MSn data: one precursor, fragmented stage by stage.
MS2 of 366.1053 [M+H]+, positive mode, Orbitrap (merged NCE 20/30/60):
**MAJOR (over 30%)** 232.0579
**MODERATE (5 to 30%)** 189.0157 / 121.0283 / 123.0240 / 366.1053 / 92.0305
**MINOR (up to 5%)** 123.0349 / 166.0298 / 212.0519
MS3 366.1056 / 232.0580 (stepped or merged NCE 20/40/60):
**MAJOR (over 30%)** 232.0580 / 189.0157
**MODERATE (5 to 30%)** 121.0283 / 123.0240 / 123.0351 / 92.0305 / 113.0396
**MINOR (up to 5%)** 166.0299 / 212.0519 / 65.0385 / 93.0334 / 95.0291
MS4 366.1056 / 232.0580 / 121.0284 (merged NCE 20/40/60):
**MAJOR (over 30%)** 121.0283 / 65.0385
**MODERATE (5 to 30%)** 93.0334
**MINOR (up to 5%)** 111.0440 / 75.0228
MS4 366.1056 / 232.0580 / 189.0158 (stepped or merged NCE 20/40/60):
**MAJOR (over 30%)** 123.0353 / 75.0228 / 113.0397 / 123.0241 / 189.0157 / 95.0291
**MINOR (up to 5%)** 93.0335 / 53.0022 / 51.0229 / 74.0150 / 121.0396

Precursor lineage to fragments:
C17H15F3N3O3+, minus C7H6N2O gives C10H9F3NO2+, minus C3H4F3N gives C7H5O2+
C17H15F3N3O3+, minus C7H6N2O gives C10H9F3NO2+, minus C2H5N gives C8H4F3O2+
Which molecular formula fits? C17H14F3N3O3. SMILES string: c1ccoc1-c1cnn(CCNC(=O)c2ccccc2OC(F)(F)F)c1.
